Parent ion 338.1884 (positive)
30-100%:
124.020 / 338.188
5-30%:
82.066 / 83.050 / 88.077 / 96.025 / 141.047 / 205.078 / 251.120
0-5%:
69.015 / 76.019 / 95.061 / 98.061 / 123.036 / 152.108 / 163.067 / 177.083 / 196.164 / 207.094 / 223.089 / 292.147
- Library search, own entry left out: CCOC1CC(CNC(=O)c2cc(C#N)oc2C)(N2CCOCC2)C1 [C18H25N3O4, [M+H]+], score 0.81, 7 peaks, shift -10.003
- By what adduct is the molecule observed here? [M+H]+
- Neutral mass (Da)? 337.1802
- Formula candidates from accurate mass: C10H24FN9OS (+0.8 ppm), C17H24FN3O3 (+2.8 ppm), C13H23N9S (+4.2 ppm), C11H25FN7O2P (+5.9 ppm), C12H22F3N7O (-7.9 ppm); 31 CHNOPSFCl formulas within 10 ppm
- What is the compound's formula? C17H24FN3O3
- Determine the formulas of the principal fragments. 205.078 C11H10FN2O+; 124.020 C6H3FNO+; 96.025 C5H3FN+
- What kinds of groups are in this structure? amide; tertiary amine; pyridine; morpholine; aryl fluoride
- Structure, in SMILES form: C1CN(C2(CNC(=O)c3ccncc3F)CC(OCC)C2)CCO1
- MS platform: Bruker timsTOF Pro 2
- CE: 20/40/60 eV combined
- Collision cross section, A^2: 180.0
